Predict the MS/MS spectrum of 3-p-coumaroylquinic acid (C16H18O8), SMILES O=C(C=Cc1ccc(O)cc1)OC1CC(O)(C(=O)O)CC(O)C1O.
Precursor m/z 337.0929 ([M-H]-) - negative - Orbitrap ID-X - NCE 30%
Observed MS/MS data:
191.056 11 (C7H11O6-)
173.046 4 (C7H9O5-)
163.040 100 (C9H7O3-)
155.035 3 (C7H7O4-)
119.050 21 (C8H7O-)
